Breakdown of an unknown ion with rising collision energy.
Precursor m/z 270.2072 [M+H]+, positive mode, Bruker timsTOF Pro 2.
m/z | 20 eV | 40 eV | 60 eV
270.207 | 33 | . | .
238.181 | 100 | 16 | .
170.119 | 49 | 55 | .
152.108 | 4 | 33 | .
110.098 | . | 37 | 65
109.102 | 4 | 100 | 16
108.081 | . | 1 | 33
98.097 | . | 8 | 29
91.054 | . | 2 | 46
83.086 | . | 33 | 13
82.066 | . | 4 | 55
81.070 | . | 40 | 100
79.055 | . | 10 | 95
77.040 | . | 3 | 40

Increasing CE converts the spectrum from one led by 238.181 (C14H24NO2+) to one led by 81.070 (C6H9+).
Assign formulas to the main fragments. 238.181 C14H24NO2+; 170.119 C9H16NO2+; 152.108 C9H14NO+; 110.098 C7H12N+; 109.102 C8H13+; 108.081 C7H10N+; 98.097 C6H12N+; 91.054 C7H7+
Neutral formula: C15H27NO3
Canonical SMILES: COC1(CC(=O)N2CCC(CO)(C(C)C)C2)CCC1
